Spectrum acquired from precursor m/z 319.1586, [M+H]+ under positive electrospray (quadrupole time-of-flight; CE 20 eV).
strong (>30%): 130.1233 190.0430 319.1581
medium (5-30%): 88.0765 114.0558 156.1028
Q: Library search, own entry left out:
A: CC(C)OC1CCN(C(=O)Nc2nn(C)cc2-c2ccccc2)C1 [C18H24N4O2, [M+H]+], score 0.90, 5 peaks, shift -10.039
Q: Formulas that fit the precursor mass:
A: C16H28ClO2P (-0.7 ppm), C13H20F2N4O3 (+3.1 ppm), C9H19FN10S (+4.5 ppm), C21H19FN2 (-6.0 ppm); 33 CHNOPSFCl formulas within 10 ppm
Q: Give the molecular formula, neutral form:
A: C13H20F2N4O3
Q: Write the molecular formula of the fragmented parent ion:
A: C13H21F2N4O3+
Q: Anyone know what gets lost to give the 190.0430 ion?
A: C7H15NO
Q: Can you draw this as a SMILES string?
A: CC1CCN(C(=O)Nc2cc(OC(F)F)n(C)n2)CC(C)O1
